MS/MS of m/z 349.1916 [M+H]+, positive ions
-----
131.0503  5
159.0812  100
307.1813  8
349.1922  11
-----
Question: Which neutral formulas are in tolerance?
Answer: C22H24N2O2 (+1.6 ppm), C14H25F5N2O2 (+2.0 ppm), C11H27ClF2N6O2 (-2.5 ppm), C17H22F2N6 (-8.8 ppm), C18H20N8 (+9.3 ppm); 42 CHNOPSFCl formulas within 10 ppm
Question: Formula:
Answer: C22H24N2O2
Question: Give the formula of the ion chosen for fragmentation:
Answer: C22H25N2O2+
Question: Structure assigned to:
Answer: 1-[5-(4-cyclobutylbenzoyl)-2,3,4,5-tetrahydro-1H-1,5-benzodiazepin-1-yl]ethan-1-one
Question: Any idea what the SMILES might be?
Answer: CC(=O)N1CCCN(C(=O)c2ccc(C3CCC3)cc2)c2ccccc21
Question: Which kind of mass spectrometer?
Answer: Bruker timsTOF Pro 2
Question: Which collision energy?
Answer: 20 eV
Question: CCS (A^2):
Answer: 185.3
